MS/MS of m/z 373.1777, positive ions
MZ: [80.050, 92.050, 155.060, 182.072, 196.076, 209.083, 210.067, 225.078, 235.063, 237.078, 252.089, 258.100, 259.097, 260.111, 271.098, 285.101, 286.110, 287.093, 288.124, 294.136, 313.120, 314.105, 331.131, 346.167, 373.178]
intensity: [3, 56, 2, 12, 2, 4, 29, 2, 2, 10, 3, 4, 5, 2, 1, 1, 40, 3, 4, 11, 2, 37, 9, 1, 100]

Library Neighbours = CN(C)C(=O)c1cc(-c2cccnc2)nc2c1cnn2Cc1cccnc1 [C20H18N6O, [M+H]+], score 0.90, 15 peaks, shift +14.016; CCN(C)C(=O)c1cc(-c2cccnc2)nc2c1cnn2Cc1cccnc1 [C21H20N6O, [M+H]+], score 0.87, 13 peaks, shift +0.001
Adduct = [M+H]+
Candidate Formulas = C13H22ClFN10 (+0.7 ppm), C10H22F6N6O2 (-1.1 ppm), C21H20N6O (+1.5 ppm), C11H26F2N8S2 (+3.8 ppm); 79 CHNOPSFCl formulas within 10 ppm
Formula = C21H20N6O
Fragments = 314.105 C18H12N5O+, 286.110 C17H12N5+, 92.050 C6H6N+
Smiles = C(=O)(NCCC)c1cc(-c2cccnc2)nc2c1cnn2Cc1cccnc1
Instrument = Bruker timsTOF Pro 2
Collision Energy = 40 eV
Ccs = 198.1
